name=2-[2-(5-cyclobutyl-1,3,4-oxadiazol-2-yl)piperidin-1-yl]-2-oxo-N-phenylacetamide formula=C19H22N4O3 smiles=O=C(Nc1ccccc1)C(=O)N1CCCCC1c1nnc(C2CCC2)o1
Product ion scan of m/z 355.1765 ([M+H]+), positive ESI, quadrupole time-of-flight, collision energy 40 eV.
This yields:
peak_mz	rel_int %	Ion
84.081	100	C5H10N+
120.045	28	C7H6NO+
234.124	26	C12H16N3O2+
125.071	24	C6H9N2O+
110.060	12	C6H8NO+
92.050	9	C6H6N+
206.129	6	C11H16N3O+
123.056	6	C6H7N2O+
231.113	5	C13H15N2O2+
97.040	4	C4H5N2O+
178.134	4	C10H16N3+
77.039	3	C6H5+
Collision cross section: 266.3
